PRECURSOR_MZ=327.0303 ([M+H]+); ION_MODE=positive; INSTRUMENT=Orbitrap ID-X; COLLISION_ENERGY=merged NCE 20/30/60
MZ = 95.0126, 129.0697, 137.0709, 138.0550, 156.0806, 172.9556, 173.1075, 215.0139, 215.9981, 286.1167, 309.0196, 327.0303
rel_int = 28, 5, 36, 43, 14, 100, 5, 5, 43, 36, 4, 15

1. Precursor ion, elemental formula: C14H13Cl2N2O3+
2. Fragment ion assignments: 215.9981 C9H8Cl2NO+, 172.9556 C7H3Cl2O+, 138.0550 C7H8NO2+, 137.0709 C7H9N2O+, 95.0126 C5H3O2+
3. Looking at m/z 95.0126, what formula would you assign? C5H3O2+
4. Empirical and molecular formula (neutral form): C14H12Cl2N2O3
5. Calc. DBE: 9
6. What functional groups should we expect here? amide, benzene ring, furan, aryl chloride
7. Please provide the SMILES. O=C(NCCNC(=O)c1ccc(Cl)cc1Cl)c1ccco1
